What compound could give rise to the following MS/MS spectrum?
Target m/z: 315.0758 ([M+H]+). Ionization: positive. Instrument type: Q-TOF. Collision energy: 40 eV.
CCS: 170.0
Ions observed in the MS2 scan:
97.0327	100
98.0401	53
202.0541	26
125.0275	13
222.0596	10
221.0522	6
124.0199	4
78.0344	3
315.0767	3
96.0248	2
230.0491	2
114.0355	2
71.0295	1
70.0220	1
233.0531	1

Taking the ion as [M+H]+, the neutral mass is 315.0758 - 1.0073 = 314.0685 Da.
75 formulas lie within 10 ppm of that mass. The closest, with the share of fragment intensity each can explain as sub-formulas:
C7H10F4N8S 0.0 ppm, 100%
C9H8F2N8O3 -0.7 ppm, 100%
C14H10F4N2O2 +2.2 ppm, 100%
C10H12FN6O3P -2.3 ppm, 100%
C12H7FN8O2 +2.9 ppm, 100%
The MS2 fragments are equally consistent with C14H10F4N2O2 and with C7H10F4N8S; C14H10F4N2O2 is the formula (+2.2 ppm, RDBE 9).
Explaining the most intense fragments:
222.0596 C11H8F2N2O+, loss of C3H3F2O
221.0522 C11H7F2N2O+, loss of C3H4F2O
202.0541 C11H7FN2O+, loss of C3H4F3O
125.0275 C6H4FNO+, loss of C8H7F3NO
124.0199 C6H3FNO+, loss of C8H8F3NO
98.0401 C5H5FN+, loss of C9H6F3NO2
97.0327 C5H4FN+, loss of C9H7F3NO2
Spectrum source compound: O=C(Nc1ccc(F)cc1OCC(F)F)c1ccncc1F, C14H10F4N2O2.
